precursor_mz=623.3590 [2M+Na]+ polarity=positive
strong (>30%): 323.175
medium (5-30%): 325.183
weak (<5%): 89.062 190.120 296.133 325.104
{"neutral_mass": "300.1838", "formula": "C18H24N2O2", "smiles": "Cc1cc(C)cc(C2(C(=O)N3CCNC(=O)CC3)CCC2)c1", "instrument": "Bruker timsTOF Pro 2", "collision_energy": "20/40/60 eV combined", "ccs": "243.6"}
